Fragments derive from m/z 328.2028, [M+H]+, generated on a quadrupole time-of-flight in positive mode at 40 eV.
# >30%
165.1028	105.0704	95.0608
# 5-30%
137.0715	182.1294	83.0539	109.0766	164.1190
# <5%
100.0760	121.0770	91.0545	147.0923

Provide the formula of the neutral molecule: C19H25N3O2
Can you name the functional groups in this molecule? amide; benzene ring; pyrazole
Structure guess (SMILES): CC(CC(=O)NC1CCCOC1c1cnn(C)c1)c1ccccc1
Which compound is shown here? N-[(2R,3S)-2-(1-methyl-1H-pyrazol-4-yl)oxan-3-yl]-3-phenylbutanamide
